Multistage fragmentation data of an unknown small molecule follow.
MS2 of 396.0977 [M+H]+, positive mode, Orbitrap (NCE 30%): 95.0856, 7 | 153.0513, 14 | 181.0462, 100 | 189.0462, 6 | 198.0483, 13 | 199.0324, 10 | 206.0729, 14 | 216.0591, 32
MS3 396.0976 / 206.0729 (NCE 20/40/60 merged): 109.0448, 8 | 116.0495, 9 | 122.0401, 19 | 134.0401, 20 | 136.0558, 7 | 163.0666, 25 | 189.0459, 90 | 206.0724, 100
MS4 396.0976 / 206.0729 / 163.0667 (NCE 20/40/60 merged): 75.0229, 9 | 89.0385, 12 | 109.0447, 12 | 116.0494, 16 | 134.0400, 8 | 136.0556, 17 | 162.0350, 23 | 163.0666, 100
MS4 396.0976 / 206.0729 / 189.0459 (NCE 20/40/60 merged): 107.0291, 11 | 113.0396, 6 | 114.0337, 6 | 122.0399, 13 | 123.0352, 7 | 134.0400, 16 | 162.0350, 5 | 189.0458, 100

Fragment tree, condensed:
C20H18ClF3NO2+, minus C8H5F3O2 gives C12H13ClN+, minus H3N gives C12H10Cl+
Question: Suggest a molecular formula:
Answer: C20H17ClF3NO2
Question: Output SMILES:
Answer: O=C(NC1CCOC1c1ccc(Cl)c(F)c1)C1CC1c1c(F)cccc1F
